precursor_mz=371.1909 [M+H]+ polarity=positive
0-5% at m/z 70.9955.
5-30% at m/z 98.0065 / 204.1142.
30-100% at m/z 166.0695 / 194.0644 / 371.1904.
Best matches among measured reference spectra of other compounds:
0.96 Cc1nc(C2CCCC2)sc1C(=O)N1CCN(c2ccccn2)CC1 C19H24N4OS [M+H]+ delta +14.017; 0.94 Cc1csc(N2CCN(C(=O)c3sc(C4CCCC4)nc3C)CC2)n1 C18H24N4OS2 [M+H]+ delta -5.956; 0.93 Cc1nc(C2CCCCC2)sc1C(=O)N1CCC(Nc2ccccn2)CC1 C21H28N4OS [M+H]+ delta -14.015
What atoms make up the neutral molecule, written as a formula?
C20H26N4OS
Which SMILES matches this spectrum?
Cc1nc(C2CCCC2)sc1C(=O)N1CCCN(c2ccccn2)CC1
Instrument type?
Bruker timsTOF Pro 2
Collision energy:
20/40/60 eV combined
CCS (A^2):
189.9
